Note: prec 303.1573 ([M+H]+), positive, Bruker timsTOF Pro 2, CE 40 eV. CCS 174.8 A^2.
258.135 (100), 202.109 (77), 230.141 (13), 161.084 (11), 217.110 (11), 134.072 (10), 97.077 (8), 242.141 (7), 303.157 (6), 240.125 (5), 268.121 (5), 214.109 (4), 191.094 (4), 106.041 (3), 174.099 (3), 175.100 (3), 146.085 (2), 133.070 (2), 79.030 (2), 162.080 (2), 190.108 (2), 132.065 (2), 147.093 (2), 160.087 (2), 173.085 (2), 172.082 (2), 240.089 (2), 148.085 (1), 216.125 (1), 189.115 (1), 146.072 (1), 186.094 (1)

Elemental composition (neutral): C14H18N6O2
Can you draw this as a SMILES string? Cc1cc(C)n(-c2ccc(N3CCC(O)(C(N)=O)C3)nn2)n1
